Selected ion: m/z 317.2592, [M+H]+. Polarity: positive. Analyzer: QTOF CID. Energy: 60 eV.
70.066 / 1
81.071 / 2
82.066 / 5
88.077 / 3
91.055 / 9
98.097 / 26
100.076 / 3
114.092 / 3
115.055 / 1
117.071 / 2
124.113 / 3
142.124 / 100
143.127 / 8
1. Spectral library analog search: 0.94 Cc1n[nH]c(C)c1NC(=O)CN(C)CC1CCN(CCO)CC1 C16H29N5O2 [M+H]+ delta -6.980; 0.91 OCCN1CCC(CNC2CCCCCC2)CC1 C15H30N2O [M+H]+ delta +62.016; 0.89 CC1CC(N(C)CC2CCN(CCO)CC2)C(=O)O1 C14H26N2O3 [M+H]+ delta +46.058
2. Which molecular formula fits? C20H32N2O
3. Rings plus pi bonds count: 6
4. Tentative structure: CC1(c2ccccc2)CCC(NCC2CCN(CCO)CC2)C1
